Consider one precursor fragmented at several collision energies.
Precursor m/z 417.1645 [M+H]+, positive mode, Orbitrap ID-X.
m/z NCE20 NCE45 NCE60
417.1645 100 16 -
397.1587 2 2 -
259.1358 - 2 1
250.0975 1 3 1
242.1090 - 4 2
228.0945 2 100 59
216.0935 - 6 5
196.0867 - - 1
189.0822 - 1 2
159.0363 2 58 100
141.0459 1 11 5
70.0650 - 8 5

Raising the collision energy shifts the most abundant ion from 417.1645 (C20H20F3N6O+) to 159.0363 (C6H5F2N2O+).
formula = C20H19F3N6O
smiles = Cn1cc(C(=O)N2CCN(c3ncnc(-c4ccccc4)c3F)CC2)c(C(F)F)n1
